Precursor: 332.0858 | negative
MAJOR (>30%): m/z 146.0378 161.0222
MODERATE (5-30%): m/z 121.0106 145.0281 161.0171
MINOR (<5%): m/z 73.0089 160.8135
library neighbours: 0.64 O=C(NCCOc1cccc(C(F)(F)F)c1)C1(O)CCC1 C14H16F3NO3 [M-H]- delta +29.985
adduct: [M+HCOO]-
formula: C12H12F3N3O2
smiles: OC(COc1cccc(C(F)(F)F)c1)Cn1cnnc1
instrument: Bruker timsTOF Pro 2
collision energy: 60 eV
ccs: 170.8
